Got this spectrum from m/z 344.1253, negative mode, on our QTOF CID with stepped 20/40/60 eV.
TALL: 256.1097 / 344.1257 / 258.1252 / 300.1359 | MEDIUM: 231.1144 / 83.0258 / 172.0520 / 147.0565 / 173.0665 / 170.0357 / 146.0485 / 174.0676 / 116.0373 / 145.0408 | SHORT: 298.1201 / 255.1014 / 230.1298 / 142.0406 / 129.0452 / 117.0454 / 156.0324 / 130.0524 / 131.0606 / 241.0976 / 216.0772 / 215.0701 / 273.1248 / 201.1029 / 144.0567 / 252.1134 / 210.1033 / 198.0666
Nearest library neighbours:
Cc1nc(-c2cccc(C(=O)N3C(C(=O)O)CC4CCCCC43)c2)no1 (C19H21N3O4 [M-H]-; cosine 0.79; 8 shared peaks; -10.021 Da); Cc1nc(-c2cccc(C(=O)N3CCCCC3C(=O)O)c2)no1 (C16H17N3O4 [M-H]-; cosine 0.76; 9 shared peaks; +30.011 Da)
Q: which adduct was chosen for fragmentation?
[M-H]-
Which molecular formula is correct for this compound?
C17H19N3O5
Groups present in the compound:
carboxylic acid; amide; benzene ring
Structure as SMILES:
Cc1nc(-c2cccc(C(=O)N(CC(=O)O)C3CCOCC3)c2)no1
